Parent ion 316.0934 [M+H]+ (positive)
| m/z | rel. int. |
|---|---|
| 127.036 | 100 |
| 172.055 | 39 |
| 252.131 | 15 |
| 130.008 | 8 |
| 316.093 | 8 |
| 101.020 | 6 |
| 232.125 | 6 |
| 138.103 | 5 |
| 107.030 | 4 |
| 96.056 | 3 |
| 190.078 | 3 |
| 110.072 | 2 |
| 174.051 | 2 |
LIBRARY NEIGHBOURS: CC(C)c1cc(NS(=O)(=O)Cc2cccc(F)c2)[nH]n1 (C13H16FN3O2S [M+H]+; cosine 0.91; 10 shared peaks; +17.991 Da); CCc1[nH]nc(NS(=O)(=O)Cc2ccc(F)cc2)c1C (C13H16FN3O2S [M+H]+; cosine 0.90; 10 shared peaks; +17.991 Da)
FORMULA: C13H15F2N3O2S
RDBE: 7
NAME: 1-(2,4-difluorophenyl)-N-[3-(propan-2-yl)-1H-pyrazol-5-yl]methanesulfonamide
SMILES: O=S(=O)(Cc1ccc(F)cc1F)Nc1cc(C(C)C)n[nH]1
INSTRUMENT: Bruker timsTOF Pro 2
COLLISION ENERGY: stepped 20/40/60 eV
CCS: 165.3
